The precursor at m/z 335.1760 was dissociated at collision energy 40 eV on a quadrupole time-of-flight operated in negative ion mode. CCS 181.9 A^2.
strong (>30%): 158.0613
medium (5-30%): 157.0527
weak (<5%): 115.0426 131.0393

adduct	[M-H]-
formula	C21H24N2O2
groups	methoxy; tertiary amine; benzene ring; pyridine
smiles	CCC(c1cccc(OC)c1)N(C)Cc1cc2ccccc2c(=O)[nH]1
